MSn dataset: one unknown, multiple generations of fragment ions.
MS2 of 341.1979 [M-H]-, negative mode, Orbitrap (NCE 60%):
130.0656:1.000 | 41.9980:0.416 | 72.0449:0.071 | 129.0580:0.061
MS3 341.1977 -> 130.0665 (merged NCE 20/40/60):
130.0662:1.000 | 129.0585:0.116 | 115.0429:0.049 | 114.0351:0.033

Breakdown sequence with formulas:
C19H25N4O2- -(C10H17N3O2)-> C9H8N-
formula	C19H26N4O2
smiles	CC(=O)N(C)C1CCN(C(=O)NCCc2cccc3[nH]ccc23)CC1
